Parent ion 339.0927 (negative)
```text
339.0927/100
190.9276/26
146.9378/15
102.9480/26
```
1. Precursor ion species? [M+Cl]-
2. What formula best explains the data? C16H20N2O2S
3. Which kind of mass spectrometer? Orbitrap ID-X
4. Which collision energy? NCE 15/20/60 merged
